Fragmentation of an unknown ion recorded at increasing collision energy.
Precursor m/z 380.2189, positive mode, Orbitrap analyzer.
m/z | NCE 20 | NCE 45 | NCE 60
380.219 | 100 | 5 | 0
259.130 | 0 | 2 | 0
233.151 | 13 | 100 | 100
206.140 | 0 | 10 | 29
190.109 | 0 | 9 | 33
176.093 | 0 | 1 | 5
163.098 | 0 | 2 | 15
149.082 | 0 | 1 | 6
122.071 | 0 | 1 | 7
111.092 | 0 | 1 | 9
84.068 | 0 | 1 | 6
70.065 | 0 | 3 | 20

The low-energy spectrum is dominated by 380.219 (C20H26N7O+), the high-energy spectrum by 233.151 (C11H17N6+).
{"adduct": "[M+H]+", "formula": "C20H25N7O", "smiles": "CCc1ccc(NC(=O)N2CCN(c3cnn4c(CC)nnc4c3)CC2)cc1", "name": "4-{3-ETHYL-[1,2,4]TRIAZOLO[4,3-B]PYRIDAZIN-7-YL}-N-(4-ETHYLPHENYL)PIPERAZINE-1-CARBOXAMIDE"}
